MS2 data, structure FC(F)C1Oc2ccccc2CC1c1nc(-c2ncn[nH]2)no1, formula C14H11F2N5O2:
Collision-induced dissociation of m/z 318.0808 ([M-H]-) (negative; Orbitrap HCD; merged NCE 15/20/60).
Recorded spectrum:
over 30% | 108.0314 [C3H2N5-]
5 to 30% | 66.0097 [C2N3-], 80.0254, 107.0239 [C3HN5-], 278.0683 [C14H8N5O2-]
up to 5% | 41.9983, 318.0806 [C14H10F2N5O2-]
